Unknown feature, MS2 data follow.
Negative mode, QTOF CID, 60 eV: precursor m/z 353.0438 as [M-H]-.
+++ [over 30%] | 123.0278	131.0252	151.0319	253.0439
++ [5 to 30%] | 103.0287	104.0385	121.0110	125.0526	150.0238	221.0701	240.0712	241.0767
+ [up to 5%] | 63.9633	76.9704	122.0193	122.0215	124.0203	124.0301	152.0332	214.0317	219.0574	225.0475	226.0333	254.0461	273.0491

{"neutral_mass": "354.0508", "formula": "C15H15FN2O3S2", "rdbe": "9", "smiles": "CS(=O)(=O)Nc1cc(NC(=O)c2cc3c(s2)CCC3)ccc1F", "name": "N-(4-fluoro-3-methanesulfonamidophenyl)-4H,5H,6H-cyclopenta[b]thiophene-2-carboxamide"}
